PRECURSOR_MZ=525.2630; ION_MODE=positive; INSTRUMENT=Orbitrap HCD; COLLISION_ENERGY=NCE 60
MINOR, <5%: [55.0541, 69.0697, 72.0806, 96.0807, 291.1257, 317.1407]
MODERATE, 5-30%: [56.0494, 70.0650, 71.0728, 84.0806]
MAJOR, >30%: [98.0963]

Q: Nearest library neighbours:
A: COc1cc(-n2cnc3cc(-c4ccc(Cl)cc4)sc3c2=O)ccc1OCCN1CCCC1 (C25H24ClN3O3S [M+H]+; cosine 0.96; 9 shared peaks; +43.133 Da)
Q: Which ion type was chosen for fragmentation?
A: [M+H]+
Q: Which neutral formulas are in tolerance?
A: C21H39Cl2FN8O2 (0.0 ppm), C27H36N6O3S (-2.4 ppm), C20H43Cl2FN4O6 (+2.6 ppm); 148 CHNOPSFCl formulas within 5 ppm
Q: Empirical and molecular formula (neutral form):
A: C27H36N6O3S
Q: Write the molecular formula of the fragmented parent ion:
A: C27H37N6O3S+
Q: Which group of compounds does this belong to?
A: Benzenesulfonamides
Q: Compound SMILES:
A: Cc1cnc(Nc2ccc(OCCN3CCCC3)cc2)nc1Nc1cccc(S(=O)(=O)NC(C)(C)C)c1
Q: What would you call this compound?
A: Fedratinib
